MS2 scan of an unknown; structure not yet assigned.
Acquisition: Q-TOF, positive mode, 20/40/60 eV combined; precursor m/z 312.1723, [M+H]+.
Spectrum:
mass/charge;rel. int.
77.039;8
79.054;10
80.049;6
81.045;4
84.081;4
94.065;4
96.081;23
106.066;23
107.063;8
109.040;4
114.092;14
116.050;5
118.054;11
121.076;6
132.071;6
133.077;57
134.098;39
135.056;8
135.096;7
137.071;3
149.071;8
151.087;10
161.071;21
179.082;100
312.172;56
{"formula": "C15H22FN3O3", "rdbe": "6", "groups": "amide; alcohol; piperidine; pyrazole", "smiles": "O=C(c1c[nH]nc1C1CCOCC1)N1CCCC(F)(CO)C1", "name": "{3-fluoro-1-[3-(oxan-4-yl)-1H-pyrazole-4-carbonyl]piperidin-3-yl}methanol"}
